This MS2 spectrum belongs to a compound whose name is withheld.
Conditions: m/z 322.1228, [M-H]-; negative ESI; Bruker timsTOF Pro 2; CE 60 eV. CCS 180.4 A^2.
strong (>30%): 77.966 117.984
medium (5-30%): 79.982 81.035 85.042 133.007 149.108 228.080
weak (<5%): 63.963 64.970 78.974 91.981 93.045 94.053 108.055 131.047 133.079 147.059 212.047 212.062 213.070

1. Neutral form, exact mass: 323.1304
2. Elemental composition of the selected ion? C15H20N3O3S-
3. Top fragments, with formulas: 228.080 C9H14N3O2S-, 149.108 C9H13N2-, 81.035 C5H5O-, 79.982 H2NO2S-, 77.966 NO2S-
4. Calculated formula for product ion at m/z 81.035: C5H5O-
5. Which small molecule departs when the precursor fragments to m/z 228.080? C6H6O
6. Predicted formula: C15H21N3O3S
7. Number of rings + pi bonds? 7
8. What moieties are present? sulfonamide; furan; pyrazole
9. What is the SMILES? Cn1cc(S(=O)(=O)NCCc2ccco2)c(C2CCCC2)n1
